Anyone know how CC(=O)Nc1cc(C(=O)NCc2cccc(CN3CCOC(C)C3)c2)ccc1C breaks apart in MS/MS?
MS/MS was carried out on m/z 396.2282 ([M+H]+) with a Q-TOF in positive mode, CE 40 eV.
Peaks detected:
295.144 | 73; 253.134 | 59; 252.139 | 4; 236.107 | 4; 210.128 | 22; 195.104 | 5; 193.102 | 6; 176.071 | 100; 148.076 | 6; 134.060 | 4; 106.066 | 7; 105.070 | 13
CCS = 187.5
